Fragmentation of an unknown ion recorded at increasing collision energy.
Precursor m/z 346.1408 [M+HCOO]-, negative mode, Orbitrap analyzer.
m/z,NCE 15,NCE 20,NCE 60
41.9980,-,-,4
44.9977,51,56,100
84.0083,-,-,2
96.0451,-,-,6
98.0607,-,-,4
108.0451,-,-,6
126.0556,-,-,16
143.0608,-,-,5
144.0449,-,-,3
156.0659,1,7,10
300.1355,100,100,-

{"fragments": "300.1355 C16H18N3O3-, 156.0659 C7H10NO3-, 126.0556 C6H8NO2-", "formula": "C16H19N3O3", "smiles": "O=C(NCC(O)c1ccc(-n2cccn2)cc1)C1CCOC1", "name": "N-{2-hydroxy-2-[4-(1H-pyrazol-1-yl)phenyl]ethyl}oxolane-3-carboxamide"}
